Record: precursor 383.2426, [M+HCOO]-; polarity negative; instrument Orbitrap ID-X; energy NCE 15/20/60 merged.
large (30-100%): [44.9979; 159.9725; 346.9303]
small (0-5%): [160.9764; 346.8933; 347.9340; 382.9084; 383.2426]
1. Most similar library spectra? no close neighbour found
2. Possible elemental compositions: C14H35N4O3P (-0.8 ppm), C15H35ClN4O2 (-1.4 ppm), C20H34O4 (-3.9 ppm), C16H30N6O2 (+4.1 ppm); 8 CHNOPSFCl formulas within 5 ppm
3. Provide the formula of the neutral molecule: C20H34O4
4. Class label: Diterpenoids
5. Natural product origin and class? Terpenoids; Diterpenoids; Pimarane and Isopimarane diterpenoids
6. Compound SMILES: CC1(C(O)CO)C=C2CCC3C(C)(CO)CC(O)CC3(C)C2CC1
7. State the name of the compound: Kirenol
8. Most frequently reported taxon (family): Asteraceae
